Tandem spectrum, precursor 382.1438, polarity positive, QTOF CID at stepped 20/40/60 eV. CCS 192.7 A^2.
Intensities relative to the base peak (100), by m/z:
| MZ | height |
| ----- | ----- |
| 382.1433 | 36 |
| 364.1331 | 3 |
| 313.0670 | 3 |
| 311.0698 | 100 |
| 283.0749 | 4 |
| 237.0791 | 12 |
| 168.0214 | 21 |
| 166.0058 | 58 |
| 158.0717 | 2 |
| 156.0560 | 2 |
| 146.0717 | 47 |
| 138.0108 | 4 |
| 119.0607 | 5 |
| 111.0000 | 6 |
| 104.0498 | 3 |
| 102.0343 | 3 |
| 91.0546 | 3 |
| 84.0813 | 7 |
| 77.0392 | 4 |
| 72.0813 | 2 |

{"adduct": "[M+H]+", "formula": "C20H20ClN5O", "smiles": "O=C(c1cc(Cl)ccc1NCc1ncnn1-c1ccccc1)N1CCCC1"}
